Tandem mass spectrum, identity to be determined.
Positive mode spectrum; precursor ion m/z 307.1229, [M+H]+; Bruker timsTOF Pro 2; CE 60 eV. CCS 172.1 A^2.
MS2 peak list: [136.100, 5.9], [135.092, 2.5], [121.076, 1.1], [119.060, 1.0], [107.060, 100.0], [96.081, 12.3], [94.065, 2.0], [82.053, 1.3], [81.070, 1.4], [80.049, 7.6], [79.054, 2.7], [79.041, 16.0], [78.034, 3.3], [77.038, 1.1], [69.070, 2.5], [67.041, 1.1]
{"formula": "C14H18N4O2S", "name": "N,5-dimethyl-N-(pyridin-3-yl)-5H,6H,7H,8H-imidazo[1,2-a]pyridine-2-sulfonamide", "smiles": "CC1CCCc2nc(S(=O)(=O)N(C)c3cccnc3)cn21"}
